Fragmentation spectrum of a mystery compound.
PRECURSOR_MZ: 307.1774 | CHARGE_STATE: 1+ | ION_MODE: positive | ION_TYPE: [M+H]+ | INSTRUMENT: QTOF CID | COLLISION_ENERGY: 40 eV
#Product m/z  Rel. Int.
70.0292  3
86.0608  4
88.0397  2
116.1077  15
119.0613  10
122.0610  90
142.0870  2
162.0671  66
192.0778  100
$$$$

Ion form [M+H]+; neutral M computed as 307.1774 - 1.0073 = 306.1701.
Candidates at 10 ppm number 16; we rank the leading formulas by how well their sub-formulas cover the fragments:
C12H23FN4O4 -0.7 ppm, 100%
C15H22N4O3 +3.0 ppm, 100%
C13H27N2O4P -2.4 ppm, 69%
C14H27ClN2O3 -2.9 ppm, 69%
Fragment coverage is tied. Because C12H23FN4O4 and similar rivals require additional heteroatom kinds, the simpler C15H22N4O3 is chosen (+3.0 ppm; RDBE 7).
Working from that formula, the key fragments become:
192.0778 C9H10N3O2+, loss of C6H13NO
162.0671 C8H8N3O+, loss of C7H15NO2
122.0610 C7H8NO+, loss of C8H15N3O2
119.0613 C7H7N2+, loss of C8H16N2O3
116.1077 C6H14NO+, loss of C9H9N3O2
86.0608 C4H8NO+, loss of C11H15N3O2
70.0292 C3H4NO+, loss of C12H19N3O2
Fragment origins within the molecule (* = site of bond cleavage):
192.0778 *C(=O)NCc1ncc2c(n1)CCOC2
162.0671 *NCc1ncc2c(n1)CCOC2
116.1077 *N1CCOC(C)C1C
So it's CC1C(C)OCCN1C(=O)NCc1ncc2c(n1)CCOC2, which fits C15H22N4O3.
